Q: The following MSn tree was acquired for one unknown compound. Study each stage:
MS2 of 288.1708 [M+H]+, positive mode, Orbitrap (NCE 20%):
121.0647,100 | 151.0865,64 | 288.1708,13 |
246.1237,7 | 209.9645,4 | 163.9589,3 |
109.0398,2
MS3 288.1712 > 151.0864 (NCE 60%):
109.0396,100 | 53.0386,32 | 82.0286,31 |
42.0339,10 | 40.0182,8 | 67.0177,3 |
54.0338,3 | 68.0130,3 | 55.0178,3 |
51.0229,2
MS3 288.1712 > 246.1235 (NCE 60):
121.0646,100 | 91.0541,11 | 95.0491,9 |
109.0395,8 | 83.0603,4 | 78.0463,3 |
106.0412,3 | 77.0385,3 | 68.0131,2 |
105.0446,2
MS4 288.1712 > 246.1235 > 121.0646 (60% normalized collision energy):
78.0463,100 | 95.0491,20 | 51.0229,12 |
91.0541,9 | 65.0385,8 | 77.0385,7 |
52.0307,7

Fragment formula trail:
C16H22N3O2+ -(C8H11NO)-> C8H11N2O+
C16H22N3O2+ -(C3H6)-> C13H16N3O2+ -(C5H7N3O)-> C8H9O+
Candidate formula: C16H21N3O2
In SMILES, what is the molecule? COc1ccc(CNC(=O)c2cnn(C(C)C)c2C)cc1
